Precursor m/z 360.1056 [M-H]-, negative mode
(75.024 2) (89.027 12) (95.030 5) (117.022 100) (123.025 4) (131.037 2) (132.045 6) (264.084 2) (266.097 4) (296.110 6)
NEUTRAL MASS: 361.1126
FORMULA: C19H17F2NO4
SMILES: O=C(O)c1ccc(C(=O)NCC2CCOC2c2ccc(F)cc2)c(F)c1
NAME: rac-3-fluoro-4-({[(2R,3S)-2-(4-fluorophenyl)oxolan-3-yl]methyl}carbamoyl)benzoic acid
INSTRUMENT: Bruker timsTOF Pro 2
COLLISION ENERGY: 40 eV
CCS: 194.5
